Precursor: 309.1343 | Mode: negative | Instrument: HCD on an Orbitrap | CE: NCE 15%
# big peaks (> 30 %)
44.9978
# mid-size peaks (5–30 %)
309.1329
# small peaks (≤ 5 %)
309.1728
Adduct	[M+HCOO]-
Neutral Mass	264.1362
Candidate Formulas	C15H20O4 (-0.2 ppm), C8H20N6O2S (-2.8 ppm), C12H21FO5 (-4.6 ppm); 8 CHNOPSFCl formulas within 5 ppm
Formula	C15H20O4
Precursor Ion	C16H21O6-
Class	Lipids and lipid-like molecules > Prenol lipids > Terpene lactones
Np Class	Terpenoids; Sesquiterpenoids
Name	Peruvinine
Smiles	C=C1C(=O)OC2CC(C)C3CC(=O)C(O)C3(C)CC12
Reported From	Geigeria ornativa, Ambrosia psilostachya, Ambrosia peruviana
